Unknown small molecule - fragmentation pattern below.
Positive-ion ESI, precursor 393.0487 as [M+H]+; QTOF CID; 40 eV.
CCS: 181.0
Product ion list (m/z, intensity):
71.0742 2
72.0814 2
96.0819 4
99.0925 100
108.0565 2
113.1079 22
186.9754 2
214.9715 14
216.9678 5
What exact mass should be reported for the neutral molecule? 392.0405. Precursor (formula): C14H22BrN2O4S+. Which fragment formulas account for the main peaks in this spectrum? 214.9715 C8H8BrO2+, 113.1079 C6H13N2+, 99.0925 C5H11N2+, 96.0819 C6H10N+. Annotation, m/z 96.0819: C6H10N+. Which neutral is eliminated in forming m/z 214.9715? C6H14N2O2S. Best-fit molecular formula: C14H21BrN2O4S. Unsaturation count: 5. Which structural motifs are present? methoxy; secondary amine; sulfonamide; benzene ring; piperazine; aryl bromide. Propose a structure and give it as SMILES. O(C)c1cc(S(=O)(=O)N2CC(C)NC(C)C2)c(Br)cc1OC. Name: 1-(2-bromo-4,5-dimethoxybenzenesulfonyl)-3,5-dimethylpiperazine.
